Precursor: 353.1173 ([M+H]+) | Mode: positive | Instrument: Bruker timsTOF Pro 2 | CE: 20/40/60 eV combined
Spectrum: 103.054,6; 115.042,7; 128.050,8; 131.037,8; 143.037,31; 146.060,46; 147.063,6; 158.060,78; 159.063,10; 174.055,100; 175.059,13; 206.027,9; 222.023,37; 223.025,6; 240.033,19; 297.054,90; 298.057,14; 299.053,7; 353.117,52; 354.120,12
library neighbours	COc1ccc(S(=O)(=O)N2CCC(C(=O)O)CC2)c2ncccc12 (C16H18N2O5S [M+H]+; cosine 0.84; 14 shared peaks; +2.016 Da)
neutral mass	352.1093
candidate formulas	C16H20N2O5S (+2.1 ppm), C8H16F4N6O5 (-5.1 ppm), C12H16N8O3S (+9.7 ppm); 102 CHNOPSFCl formulas within 10 ppm
formula	C16H20N2O5S
smiles	CCC(C)N(CC(=O)O)S(=O)(=O)c1ccc(OC)c2cccnc12
